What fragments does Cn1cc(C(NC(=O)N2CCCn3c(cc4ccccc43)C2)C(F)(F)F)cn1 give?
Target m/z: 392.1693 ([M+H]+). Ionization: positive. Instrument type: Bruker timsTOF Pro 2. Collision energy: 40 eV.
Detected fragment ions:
113.0518 [4] 143.0737 [2] 144.0814 [100] 156.0814 [2] 163.0484 [46][C6H6F3N2+]
170.0972 [23] 185.1080 [4] 186.1149 [2] 206.0546 [6][C7H7F3N3O+] 213.1031 [12][C13H13N2O+]
265.0954 [5] 306.1233 [5] 375.1439 [3][C19H18F3N4O+]
Ion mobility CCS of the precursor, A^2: 177.1
